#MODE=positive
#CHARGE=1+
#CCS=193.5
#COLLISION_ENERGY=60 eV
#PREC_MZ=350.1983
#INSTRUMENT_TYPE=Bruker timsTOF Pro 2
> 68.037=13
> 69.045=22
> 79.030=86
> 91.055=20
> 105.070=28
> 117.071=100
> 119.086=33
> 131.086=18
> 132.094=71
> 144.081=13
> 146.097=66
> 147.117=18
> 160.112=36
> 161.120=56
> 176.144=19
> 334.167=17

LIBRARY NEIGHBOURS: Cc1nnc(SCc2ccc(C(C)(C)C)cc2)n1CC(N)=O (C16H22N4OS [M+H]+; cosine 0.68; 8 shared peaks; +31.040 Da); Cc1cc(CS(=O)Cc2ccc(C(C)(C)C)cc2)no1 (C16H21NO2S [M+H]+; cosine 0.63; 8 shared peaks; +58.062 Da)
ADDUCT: [M+H]+
CANDIDATE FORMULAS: C20H23N5O (+2.2 ppm), C12H27F4N5S (-3.7 ppm), C19H27NO5 (+6.0 ppm), C17H27N5OS (-7.5 ppm); 29 CHNOPSFCl formulas within 10 ppm
FORMULA: C20H23N5O
FRAGMENTS: 132.094 C10H12+, 117.071 C9H9+, 79.030 C4H3N2+
DIAGNOSTIC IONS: 91.055 = benzyl/tropylium
NAME: N-[(4-tert-butylphenyl)methyl]-6-(1H-imidazol-1-yl)-N-methylpyridazine-3-carboxamide
SMILES: c1nccn1-c1ccc(C(=O)N(C)Cc2ccc(C(C)(C)C)cc2)nn1
